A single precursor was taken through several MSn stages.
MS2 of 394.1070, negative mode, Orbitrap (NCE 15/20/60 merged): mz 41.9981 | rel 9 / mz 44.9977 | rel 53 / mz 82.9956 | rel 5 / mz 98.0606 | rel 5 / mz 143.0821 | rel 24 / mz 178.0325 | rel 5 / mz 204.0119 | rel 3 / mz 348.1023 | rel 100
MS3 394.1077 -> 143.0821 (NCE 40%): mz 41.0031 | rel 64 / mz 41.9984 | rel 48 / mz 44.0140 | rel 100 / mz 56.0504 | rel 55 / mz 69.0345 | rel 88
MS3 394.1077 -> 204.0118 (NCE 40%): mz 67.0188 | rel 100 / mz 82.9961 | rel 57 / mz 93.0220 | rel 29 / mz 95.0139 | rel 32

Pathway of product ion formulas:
C17H20N3O6S- -(C11H9NO4S)-> C6H11N2O2-
C17H20N3O6S- -(C7H14N2O4)-> C10H6NO2S-
Q: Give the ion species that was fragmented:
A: [M+HCOO]-
Q: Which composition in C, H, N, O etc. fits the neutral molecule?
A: C16H19N3O4S
Q: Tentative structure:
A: Cc1oc(-c2cccs2)nc1CC(=O)N1CCC(O)(C(N)=O)CC1
